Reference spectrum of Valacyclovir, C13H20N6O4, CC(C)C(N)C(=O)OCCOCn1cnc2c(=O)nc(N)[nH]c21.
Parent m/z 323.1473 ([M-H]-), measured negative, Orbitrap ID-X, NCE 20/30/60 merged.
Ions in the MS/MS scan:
peak(65.0139, 24);
peak(92.0249, 37);
peak(116.0713, 999);
peak(119.0357, 75);
peak(133.0149, 30);
peak(134.0352, 120);
peak(150.0414, 38);
peak(162.0413, 51);
peak(176.0572, 256);
peak(206.0676, 141);
peak(323.1461, 257)
